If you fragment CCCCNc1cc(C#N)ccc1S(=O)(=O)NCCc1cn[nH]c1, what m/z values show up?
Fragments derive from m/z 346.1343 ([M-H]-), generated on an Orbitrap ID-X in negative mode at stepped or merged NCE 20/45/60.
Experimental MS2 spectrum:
63.9620:3[O2S-] 64.9698:6[HO2S-] 77.9650:3[NO2S-] 79.9807:3[H2NO2S-] 102.0344:7[C7H4N-] 110.0719:3[C5H8N3-] 117.0454:10[C7H5N2-] 118.0294:3 120.9987:3[C6H3NS-] 131.0484:44 132.0325:3 132.0562:12 142.0406:5 148.9935:3 173.1078:8[C11H13N2-] 186.1031:3 188.1187:20 237.0697:4[C11H13N2O2S-] 252.0806:56[C11H14N3O2S-] 346.1335:100[C16H20N5O2S-]
